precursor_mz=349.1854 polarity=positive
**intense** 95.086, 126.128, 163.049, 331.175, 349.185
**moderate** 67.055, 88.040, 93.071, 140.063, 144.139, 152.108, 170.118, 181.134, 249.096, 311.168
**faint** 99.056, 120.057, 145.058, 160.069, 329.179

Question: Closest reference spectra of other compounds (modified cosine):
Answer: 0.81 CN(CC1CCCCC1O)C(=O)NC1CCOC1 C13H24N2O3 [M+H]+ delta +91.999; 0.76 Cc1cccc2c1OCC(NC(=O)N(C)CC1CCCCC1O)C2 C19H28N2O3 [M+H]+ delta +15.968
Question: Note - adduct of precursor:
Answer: [M+H]+
Question: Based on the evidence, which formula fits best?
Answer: C15H23F3N4O2
Question: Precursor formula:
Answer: C15H24F3N4O2+
Question: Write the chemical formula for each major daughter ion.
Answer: 331.175 C15H22F3N4O+, 311.168 C15H21F2N4O+, 170.118 C9H16NO2+, 163.049 C6H6F3N2+, 144.139 C8H18NO+, 126.128 C8H16N+, 95.086 C7H11+, 67.055 C5H7+
Question: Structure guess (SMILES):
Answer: CN(CC1CCCCC1O)C(=O)NCc1cn(C)nc1C(F)(F)F
Question: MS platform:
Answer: Bruker timsTOF Pro 2
Question: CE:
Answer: stepped 20/40/60 eV
Question: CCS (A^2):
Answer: 177.3
